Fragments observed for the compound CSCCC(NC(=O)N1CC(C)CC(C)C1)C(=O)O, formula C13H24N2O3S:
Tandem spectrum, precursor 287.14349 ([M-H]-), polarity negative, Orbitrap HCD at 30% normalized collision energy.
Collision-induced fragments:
+++ (30-100%) | 46.99542 [CH3S-]	174.02141
++ (5-30%) | 41.99791 [CNO-]	126.01851	131.01601
+ (0-5%) | 82.02895	83.01299
